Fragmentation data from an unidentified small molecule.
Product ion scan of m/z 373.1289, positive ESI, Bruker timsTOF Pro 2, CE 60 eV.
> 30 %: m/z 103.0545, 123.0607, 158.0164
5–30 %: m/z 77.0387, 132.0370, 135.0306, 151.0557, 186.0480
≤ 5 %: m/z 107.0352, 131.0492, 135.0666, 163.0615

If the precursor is [M+H]+, then M = 373.1289 - 1.0073 = 372.1216 Da.
Taking C16H16F4N4O2 from the 118 candidates at 10 ppm (+1.8 ppm error, RDBE 9).
Top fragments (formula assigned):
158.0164 C5H2F2N3O+, loss of C11H15F2NO
151.0557 C9H8FO+, loss of C7H9F3N4O
123.0607 C8H8F+, loss of C8H9F3N4O2
103.0545 C8H7+, loss of C8H10F4N4O2
77.0387 C6H5+, loss of C10H12F4N4O2; phenyl
The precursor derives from 3-[1-ethyl-5-(trifluoromethyl)-1H-pyrazol-4-yl]-1-[(4S)-8-fluoro-3,4-dihydro-2H-1-benzopyran-4-yl]urea (C16H16F4N4O2), SMILES CCn1ncc(NC(=O)NC2CCOc3c(F)cccc32)c1C(F)(F)F.
The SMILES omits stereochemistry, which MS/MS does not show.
